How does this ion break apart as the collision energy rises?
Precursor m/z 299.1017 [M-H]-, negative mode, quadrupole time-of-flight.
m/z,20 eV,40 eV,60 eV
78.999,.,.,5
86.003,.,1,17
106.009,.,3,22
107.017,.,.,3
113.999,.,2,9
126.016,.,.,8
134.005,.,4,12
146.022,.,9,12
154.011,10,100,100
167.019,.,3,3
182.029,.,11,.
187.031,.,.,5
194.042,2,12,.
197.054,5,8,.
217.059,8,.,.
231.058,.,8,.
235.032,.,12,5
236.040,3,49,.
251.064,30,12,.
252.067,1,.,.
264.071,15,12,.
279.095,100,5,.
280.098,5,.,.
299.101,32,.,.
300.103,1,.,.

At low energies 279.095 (C14H13F2N2O2-) dominates the spectrum; 154.011 (C7H2F2NO-) does so at high energies.
{"formula": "C14H15F3N2O2", "smiles": "CN(CC(=O)Nc1ccc(F)c(F)c1F)C(=O)C1CCC1", "name": "2-(1-cyclobutyl-N-methylformamido)-N-(2,3,4-trifluorophenyl)acetamide"}
